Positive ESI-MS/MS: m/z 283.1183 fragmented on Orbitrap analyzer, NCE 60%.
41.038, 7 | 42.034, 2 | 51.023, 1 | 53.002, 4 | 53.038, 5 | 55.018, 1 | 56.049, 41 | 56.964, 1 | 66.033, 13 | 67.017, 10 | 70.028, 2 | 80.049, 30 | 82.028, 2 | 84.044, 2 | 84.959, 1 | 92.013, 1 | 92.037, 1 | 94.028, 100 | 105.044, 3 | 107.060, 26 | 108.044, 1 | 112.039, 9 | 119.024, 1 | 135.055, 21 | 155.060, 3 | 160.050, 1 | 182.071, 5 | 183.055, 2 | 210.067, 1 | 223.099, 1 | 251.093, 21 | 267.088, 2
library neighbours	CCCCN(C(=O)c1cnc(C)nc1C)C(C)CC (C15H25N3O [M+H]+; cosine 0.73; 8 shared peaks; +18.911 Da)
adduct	[M+H]+
formula	C15H14N4O2
precursor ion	C15H15N4O2+
fragments	251.093 C14H11N4O+, 135.055 C7H7N2O+, 107.060 C6H7N2+
rdbe	11
smiles	n1cc(-c2nc(-c3ccccc3OC)no2)c(C)nc1C
